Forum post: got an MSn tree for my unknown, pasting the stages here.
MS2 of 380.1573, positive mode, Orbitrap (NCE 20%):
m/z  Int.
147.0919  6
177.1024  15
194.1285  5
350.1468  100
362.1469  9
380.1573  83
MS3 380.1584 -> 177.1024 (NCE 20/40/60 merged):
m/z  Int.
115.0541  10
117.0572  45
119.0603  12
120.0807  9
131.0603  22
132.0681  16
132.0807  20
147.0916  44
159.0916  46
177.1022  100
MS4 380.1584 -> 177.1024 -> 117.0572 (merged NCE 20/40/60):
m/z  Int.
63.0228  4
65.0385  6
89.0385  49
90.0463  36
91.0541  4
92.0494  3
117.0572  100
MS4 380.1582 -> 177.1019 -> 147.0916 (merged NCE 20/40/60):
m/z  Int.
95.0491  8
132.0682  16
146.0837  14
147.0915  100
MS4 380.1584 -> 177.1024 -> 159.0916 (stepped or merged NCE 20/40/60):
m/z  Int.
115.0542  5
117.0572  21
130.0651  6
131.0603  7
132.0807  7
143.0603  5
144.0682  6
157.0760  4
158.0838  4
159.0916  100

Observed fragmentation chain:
C19H21F3N3O2+ -(C9H8F3NO)-> C10H13N2O+ -(C2H6NO)-> C8H7N+
C19H21F3N3O2+ -(C9H8F3NO)-> C10H13N2O+ -(CH2O)-> C9H11N2+
C19H21F3N3O2+ -(C9H8F3NO)-> C10H13N2O+ -(H2O)-> C10H11N2+
Q: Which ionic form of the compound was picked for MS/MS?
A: [M+H]+
Q: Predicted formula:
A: C19H20F3N3O2
Q: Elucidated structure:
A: c1cc(CC(=O)N2CCc3[nH]cnc3C23CCOCC3)ccc1C(F)(F)F
